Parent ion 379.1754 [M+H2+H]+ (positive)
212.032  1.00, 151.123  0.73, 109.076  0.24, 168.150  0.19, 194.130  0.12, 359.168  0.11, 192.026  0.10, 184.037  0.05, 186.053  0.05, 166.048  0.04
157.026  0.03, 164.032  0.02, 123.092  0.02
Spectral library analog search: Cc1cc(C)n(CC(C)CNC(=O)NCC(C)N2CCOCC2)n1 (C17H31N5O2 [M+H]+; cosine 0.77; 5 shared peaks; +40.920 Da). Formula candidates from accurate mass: C13H30ClN2O6P (-1.4 ppm), C19H19F3N4O (+3.7 ppm), C10H23ClF2N8O3 (-6.6 ppm); 102 CHNOPSFCl formulas within 10 ppm. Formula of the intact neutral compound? C19H19F3N4O. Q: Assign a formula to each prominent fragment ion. 359.168 C19H21F2N4O+, 212.032 C10H5F3NO+, 194.130 C10H16N3O+, 151.123 C9H15N2+, 109.076 C6H9N2+. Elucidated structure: Cc1nn(C)cc1C1CCCN1C(=O)c1cc2ccc(C(F)(F)F)cc2[nH]1. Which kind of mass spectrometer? Bruker timsTOF Pro 2. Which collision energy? 40 eV. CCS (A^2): 195.0.
